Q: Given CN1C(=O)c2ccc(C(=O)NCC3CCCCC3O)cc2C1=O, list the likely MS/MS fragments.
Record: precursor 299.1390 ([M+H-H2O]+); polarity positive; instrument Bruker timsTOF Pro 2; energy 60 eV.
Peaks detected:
MINOR, <5%: 74.016 [C6H2+]	77.039 [C6H5+]	91.055 [C7H7+]	93.070 [C7H9+]	162.058 [C9H8NO2+]. MODERATE, 5-30%: 67.055 [C5H7+]	75.023 [C6H3+]	95.086 [C7H11+]	160.040 [C9H6NO2+]	188.035 [C10H6NO3+]. MAJOR, >30%: 103.019 [C7H3O+].
CCS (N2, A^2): 174.8
